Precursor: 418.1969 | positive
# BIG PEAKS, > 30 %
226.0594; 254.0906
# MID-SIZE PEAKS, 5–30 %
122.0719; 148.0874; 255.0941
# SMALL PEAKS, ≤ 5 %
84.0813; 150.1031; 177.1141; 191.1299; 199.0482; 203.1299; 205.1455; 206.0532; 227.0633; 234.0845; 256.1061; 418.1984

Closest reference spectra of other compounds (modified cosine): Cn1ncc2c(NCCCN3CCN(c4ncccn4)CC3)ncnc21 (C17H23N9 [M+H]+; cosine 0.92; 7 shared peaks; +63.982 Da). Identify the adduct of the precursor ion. [M+H]+. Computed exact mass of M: 417.1889. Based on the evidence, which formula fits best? C20H22F3N7. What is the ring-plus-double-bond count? 12. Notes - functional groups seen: tertiary amine; benzene ring; piperazine; pyrimidine; trifluoromethyl. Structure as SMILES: FC(F)(F)c1nc(NCCCN2CCN(c3ncccn3)CC2)c2ccccc2n1. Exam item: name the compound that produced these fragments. N-{3-[4-(pyrimidin-2-yl)piperazin-1-yl]propyl}-2-(trifluoromethyl)quinazolin-4-amine. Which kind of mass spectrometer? Bruker timsTOF Pro 2. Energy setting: 40 eV. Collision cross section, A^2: 191.9.
